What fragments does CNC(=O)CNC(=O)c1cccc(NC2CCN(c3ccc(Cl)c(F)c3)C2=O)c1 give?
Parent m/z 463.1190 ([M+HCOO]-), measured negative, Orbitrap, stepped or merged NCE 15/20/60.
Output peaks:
44.998:28 85.040:6[C3H5N2O-] 113.035:39[C4H5N2O2-] 118.066:11[C8H8N-] 144.002:4[C6H4ClFN-] 157.076:7[C10H9N2-] 173.071:7[C10H9N2O-] 175.087:15[C10H11N2O-] 201.066:16[C11H9N2O2-] 232.108:21[C12H14N3O2-] 244.109:5[C13H14N3O2-] 245.080:9 417.114:100[C20H19ClFN4O3-] 463.120:3
